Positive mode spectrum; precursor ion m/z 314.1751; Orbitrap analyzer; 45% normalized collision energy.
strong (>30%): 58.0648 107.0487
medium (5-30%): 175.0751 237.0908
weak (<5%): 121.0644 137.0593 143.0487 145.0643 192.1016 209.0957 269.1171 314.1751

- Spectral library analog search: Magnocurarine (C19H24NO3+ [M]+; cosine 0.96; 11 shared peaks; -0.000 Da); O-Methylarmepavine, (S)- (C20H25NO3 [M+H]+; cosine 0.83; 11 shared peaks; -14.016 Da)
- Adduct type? [M]+
- Which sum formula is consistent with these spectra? C19H24NO3+
- Peak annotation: 237.0908 C16H13O2+; 175.0751 C11H11O2+; 121.0644 C8H9O+; 107.0487 C7H7O+; 58.0648 C3H8N+
- Chemical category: Isoquinolines and derivatives
- Biosynthetic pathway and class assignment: Alkaloids > Tyrosine alkaloids > Isoquinoline alkaloids
- What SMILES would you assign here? COc1cc2c(cc1O)CC[N+](C)(C)C2Cc1ccc(O)cc1
- Which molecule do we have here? Lotusine
- What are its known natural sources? Nelumbo nucifera, Magnolia officinalis
